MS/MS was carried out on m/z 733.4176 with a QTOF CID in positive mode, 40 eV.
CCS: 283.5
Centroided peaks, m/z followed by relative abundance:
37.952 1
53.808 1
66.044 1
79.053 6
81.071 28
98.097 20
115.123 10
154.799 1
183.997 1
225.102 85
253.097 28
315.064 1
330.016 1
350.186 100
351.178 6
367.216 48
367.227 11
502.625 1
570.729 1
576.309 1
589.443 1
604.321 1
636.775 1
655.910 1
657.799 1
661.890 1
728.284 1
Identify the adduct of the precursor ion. [2M+H]+
Elemental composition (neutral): C21H26N4O2
Structure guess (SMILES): NC1CCC(NC(=O)C(Cc2ccccc2)NC(=O)c2cccnc2)CC1
Which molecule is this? N-(4-aminocyclohexyl)-3-phenyl-2-[(pyridin-3-yl)formamido]propanamide
